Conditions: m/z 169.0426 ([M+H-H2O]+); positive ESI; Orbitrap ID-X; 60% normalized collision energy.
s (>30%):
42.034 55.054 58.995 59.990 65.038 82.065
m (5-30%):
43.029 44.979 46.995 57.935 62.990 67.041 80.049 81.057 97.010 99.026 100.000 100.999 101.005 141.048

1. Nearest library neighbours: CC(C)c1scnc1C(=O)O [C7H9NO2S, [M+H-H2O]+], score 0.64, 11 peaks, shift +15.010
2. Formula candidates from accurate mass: C6H12ClFO3 (-0.1 ppm), C5H12FO4P (+0.9 ppm), C7H10N2O2S (-2.2 ppm), C5H4F2N6 (-3.6 ppm), C7H7F5 (-4.9 ppm); 6 CHNOPSFCl formulas within 5 ppm
3. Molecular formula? C7H10N2O2S
4. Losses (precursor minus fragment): CO (carbon monoxide) to 141.048
5. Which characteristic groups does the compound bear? carboxylic acid, thiazole
6. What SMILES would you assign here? CC(C)c1sc(N)nc1C(=O)O
7. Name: 2-amino-5-isopropylthiazole-4-carboxylic acid
